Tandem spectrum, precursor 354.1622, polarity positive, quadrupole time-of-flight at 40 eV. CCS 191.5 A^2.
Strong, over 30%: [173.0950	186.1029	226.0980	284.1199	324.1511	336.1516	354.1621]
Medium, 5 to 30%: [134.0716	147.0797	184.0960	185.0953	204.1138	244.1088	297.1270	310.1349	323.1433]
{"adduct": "[M+H]+", "formula": "C20H20FN3O2", "smiles": "O=C(CCc1ccc(F)cc1)Nc1ccc2[nH]c(C3CCCO3)nc2c1"}
